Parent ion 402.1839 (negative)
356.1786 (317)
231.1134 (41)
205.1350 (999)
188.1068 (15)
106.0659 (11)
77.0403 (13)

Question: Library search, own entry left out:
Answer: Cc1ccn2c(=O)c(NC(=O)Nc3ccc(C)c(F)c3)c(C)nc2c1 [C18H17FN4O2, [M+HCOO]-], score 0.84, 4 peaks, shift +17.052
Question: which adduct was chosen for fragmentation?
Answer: [M+HCOO]-
Question: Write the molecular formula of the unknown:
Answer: C20H24FN3O2
Question: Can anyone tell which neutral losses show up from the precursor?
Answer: CH2O2 (formic acid from the adduct) to 356.1786
Question: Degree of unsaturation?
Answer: 10
Question: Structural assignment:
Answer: CCCC(NC(=O)NCc1ccc(F)cc1)C(=O)NCc1ccccc1
Question: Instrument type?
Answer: Bruker timsTOF Pro 2
Question: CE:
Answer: stepped 20/40/60 eV
Question: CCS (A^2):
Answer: 198.3
